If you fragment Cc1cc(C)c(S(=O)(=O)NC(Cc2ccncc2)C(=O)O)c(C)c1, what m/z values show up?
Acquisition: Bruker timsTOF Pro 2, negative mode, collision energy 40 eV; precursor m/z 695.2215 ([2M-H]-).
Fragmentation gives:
- +++ (> 30 %): 183.0485 [C9H11O2S-] / 347.1070 [C17H19N2O4S-]
- ++ (5–30 %): 148.0402 [C8H6NO2-] / 198.0593 [C9H12NO2S-]
- + (≤ 5 %): 104.0500 [C7H6N-]
Collision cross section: 246.2
